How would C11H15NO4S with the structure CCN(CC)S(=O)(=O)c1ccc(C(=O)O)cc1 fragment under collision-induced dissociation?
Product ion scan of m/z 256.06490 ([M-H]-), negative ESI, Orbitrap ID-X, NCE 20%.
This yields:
1) 63.96195 -> 2
2) 136.04330 -> 3
3) 139.99361 -> 4
4) 141.00136 -> 7
5) 184.04341 -> 100
6) 212.07455 -> 5
7) 256.06457 -> 23
